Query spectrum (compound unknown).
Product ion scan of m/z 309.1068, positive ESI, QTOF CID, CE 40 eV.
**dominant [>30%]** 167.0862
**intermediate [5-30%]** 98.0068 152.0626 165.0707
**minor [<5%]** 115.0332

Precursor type [M+H]+; M(neutral) = 309.1068 - 1.0073 = 308.0995 Da.
Elemental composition C18H16N2OS (+3.9 ppm, RDBE 12), picked from 54 formulas within 10 ppm.
Going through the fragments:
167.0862 C13H11+, loss of C5H6N2OS
165.0707 C13H9+, loss of C5H8N2OS
115.0332 C4H7N2S+, loss of C14H10O
98.0068 C4H4NS+, loss of C14H13NO
Rough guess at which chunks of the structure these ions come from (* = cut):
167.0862 *C(c1ccccc1)c1ccccc1
165.0707 *C(c1ccccc1)c1ccccc1
115.0332 *NCc1nccs1
98.0068 *Cc1nccs1
Record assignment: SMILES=O=C(NCc1nccs1)C(c1ccccc1)c1ccccc1; formula=C18H16N2OS
